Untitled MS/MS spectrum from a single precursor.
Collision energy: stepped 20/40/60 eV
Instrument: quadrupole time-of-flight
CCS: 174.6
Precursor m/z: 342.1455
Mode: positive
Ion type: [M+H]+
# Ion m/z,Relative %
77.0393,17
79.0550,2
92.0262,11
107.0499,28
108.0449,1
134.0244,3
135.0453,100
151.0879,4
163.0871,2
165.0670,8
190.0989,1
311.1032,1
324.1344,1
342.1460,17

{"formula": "C18H19N3O4", "smiles": "CNC(=O)c1ncoc1C1C2CC1N(C(=O)c1cccc(OC)c1)C2", "name": "5-[2-(3-methoxybenzoyl)-2-azabicyclo[2.1.1]hexan-5-yl]-N-methyl-1,3-oxazole-4-carboxamide"}
